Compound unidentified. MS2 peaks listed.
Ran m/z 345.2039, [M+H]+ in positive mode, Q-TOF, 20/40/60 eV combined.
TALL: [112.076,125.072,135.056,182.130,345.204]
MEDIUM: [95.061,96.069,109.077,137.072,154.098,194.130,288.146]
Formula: C17H24N6O2
Smiles: CN1CCOC(CNC(=O)c2n[nH]c3c2CCC3)C1c1cncn1C
